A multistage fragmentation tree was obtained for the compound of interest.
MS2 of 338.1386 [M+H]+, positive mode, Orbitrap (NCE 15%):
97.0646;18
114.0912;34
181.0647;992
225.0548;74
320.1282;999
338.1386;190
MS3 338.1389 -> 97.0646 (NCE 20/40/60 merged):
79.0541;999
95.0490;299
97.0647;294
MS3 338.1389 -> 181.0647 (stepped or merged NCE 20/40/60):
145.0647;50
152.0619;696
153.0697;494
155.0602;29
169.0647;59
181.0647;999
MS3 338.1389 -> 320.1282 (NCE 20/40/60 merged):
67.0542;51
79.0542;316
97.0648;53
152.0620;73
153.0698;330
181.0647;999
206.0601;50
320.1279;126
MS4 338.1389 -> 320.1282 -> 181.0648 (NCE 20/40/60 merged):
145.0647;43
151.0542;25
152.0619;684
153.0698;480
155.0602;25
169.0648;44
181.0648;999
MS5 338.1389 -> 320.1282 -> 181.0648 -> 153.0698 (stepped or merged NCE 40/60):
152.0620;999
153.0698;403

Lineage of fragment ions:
C20H20NO4+ -(C14H11NO3)-> C6H9O+
C20H20NO4+ -(C7H11NO3)-> C13H9O+
C20H20NO4+ -(H2O)-> C20H18NO3+ -(C7H9NO2)-> C13H9O+ -(CO)-> C12H9+
Formula	C20H19NO4
Smiles	c1(-c2ccccc2C(=O)O)ccccc1C(=O)NC1CC2CCC1O2
